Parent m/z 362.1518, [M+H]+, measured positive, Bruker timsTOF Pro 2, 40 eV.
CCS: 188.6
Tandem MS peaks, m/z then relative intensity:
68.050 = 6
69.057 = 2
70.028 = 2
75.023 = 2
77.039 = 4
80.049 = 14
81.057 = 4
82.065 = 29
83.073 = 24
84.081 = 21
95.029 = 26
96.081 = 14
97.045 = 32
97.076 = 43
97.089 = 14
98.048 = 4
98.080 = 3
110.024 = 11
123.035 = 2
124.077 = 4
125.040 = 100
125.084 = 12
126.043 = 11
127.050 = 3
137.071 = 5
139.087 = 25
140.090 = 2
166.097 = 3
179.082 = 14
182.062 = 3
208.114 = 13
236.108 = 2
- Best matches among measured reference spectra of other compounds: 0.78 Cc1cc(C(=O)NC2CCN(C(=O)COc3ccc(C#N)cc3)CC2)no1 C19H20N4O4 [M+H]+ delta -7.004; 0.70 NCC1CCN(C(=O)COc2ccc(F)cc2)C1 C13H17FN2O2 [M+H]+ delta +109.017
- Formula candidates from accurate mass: C13H23F4N3O2S (-0.5 ppm), C19H24NO4P (+0.6 ppm), C12H28ClN3O5S (+1.9 ppm), C18H20FN3O4 (+2.0 ppm); 78 CHNOPSFCl formulas within 10 ppm
- Predicted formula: C18H20FN3O4
- What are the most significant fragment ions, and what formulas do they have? 125.040 C7H6FO+; 97.076 C5H9N2+; 97.045 C6H6F+
- Detected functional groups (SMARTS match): amide, benzene ring, piperidine, aryl fluoride
- Structure, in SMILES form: Cc1cc(C(=O)NC2CCN(C(=O)COc3ccc(F)cc3)CC2)no1
- State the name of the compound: N-{1-[2-(4-fluorophenoxy)acetyl]piperidin-4-yl}-5-methyl-1,2-oxazole-3-carboxamide
